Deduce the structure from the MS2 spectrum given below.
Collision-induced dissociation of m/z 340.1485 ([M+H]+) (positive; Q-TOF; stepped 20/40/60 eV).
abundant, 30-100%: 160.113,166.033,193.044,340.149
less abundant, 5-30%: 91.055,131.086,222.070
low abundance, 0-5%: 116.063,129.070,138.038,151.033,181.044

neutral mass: 339.1405
precursor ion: C19H22N3OS+
diagnostic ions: 91.055 = benzyl/tropylium
formula: C19H21N3OS
rdbe: 11
groups: tertiary amine; benzene ring; thiophene; pyrimidine
smiles: Cc1sc2nc(CN3CCc4ccccc4C3C)[nH]c(=O)c2c1C
